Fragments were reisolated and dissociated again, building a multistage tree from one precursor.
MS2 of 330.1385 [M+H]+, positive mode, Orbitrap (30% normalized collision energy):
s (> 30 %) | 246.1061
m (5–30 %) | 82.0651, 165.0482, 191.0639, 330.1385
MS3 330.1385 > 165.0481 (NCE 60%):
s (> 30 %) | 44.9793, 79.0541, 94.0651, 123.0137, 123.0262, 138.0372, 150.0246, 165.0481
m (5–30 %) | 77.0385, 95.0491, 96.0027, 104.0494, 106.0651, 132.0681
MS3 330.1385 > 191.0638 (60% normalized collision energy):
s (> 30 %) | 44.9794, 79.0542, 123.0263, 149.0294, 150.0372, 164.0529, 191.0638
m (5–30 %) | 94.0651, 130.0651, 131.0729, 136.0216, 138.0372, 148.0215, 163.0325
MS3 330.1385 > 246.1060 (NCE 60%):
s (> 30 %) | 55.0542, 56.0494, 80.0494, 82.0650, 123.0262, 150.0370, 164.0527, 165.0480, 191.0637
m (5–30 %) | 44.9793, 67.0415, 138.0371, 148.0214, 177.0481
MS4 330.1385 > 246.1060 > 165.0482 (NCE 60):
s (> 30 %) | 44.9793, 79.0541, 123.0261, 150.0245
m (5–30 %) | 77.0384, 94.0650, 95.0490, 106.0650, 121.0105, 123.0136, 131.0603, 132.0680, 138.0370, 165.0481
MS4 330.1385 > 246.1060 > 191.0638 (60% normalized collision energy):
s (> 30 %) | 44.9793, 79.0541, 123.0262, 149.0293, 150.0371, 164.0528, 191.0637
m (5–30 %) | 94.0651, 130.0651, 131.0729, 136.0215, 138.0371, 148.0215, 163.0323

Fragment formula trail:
C16H20N5OS+ -(C8H11N3O)-> C8H9N2S+
C16H20N5OS+ -(C6H9N3O)-> C10H11N2S+
C16H20N5OS+ -(C3H4N2O)-> C13H16N3S+ -(C5H7N)-> C8H9N2S+
C16H20N5OS+ -(C3H4N2O)-> C13H16N3S+ -(C3H5N)-> C10H11N2S+
1. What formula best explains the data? C16H19N5OS
2. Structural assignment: Cc1nnc(CN2CCN(c3nc4c(C)cccc4s3)CC2)o1
